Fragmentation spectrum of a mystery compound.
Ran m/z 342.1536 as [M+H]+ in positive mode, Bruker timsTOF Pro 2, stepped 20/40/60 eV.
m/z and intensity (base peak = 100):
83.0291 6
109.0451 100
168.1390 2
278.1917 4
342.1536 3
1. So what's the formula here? C17H24FNO3S
2. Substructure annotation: amide; sulfone; benzene ring; aryl fluoride
3. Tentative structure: CC(C(=O)NCC1CCCCC1)S(=O)(=O)Cc1ccc(F)cc1
